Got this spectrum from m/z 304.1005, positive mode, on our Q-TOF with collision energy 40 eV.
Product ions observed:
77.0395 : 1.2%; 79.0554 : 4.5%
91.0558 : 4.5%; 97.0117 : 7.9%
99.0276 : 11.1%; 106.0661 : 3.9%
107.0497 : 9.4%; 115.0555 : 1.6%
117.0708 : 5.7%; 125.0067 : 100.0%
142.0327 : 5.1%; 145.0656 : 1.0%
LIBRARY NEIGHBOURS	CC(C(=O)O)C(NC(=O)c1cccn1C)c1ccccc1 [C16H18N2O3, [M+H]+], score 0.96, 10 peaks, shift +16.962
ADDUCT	[M+H]+
NEUTRAL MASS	303.0929
CANDIDATE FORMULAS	C16H17NO3S (+1.0 ppm), C7H22N5O2PS2 (-6.7 ppm), C8H16ClF2N5O3 (+7.4 ppm), C15H20Cl2FN (-8.1 ppm), C8H14ClN9O2 (-8.8 ppm); 46 CHNOPSFCl formulas within 10 ppm
FORMULA	C16H17NO3S
SMILES	c1scc(C(=O)NC(c2ccccc2)C(C)C(=O)O)c1C
